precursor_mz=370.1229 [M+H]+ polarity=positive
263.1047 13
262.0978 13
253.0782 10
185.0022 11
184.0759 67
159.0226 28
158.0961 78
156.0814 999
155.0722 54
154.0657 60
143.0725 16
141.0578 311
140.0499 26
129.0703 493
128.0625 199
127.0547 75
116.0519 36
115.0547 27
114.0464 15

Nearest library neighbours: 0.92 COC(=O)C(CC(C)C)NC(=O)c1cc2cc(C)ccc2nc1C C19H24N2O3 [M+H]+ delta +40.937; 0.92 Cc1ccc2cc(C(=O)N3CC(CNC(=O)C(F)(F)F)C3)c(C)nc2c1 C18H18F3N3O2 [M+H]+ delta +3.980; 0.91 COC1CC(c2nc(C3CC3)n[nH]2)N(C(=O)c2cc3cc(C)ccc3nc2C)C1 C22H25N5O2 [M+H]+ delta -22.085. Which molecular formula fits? C19H19N3O3S. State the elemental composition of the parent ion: C19H20N3O3S+. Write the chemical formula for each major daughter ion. 184.0759 C12H10NO+, 158.0961 C11H12N+, 156.0814 C11H10N+, 154.0657 C11H8N+, 127.0547 C10H7+. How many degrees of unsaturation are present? 12. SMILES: CCOC(=O)c1sc(NC(=O)c2cc3cc(C)ccc3nc2C)nc1C. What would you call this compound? ethyl 2-(2,6-dimethylquinoline-3-amido)-4-methyl-1,3-thiazole-5-carboxylate. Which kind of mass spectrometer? Bruker timsTOF Pro 2. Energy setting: 60 eV. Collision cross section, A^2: 194.7.
